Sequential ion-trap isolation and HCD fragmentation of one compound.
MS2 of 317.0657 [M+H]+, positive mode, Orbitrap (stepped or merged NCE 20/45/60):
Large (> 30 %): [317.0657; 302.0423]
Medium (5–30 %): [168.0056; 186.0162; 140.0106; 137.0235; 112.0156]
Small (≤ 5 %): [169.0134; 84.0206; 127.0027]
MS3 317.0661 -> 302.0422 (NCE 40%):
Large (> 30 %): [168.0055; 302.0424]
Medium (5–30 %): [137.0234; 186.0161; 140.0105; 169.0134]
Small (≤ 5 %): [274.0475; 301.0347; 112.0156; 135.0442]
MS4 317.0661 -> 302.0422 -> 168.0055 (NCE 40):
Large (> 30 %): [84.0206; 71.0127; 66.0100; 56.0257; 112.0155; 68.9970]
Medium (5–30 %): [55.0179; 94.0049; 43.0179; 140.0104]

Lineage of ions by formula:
C16H13O7+ -(CH3)-> C15H10O7+
Molecular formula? C16H12O7. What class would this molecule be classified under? Flavonoids / O-methylated flavonoids. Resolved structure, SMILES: COc1c(O)cc2oc(-c3ccc(O)c(O)c3)cc(=O)c2c1O. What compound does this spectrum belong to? 6-Methoxyluteolin. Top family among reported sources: Asteraceae.
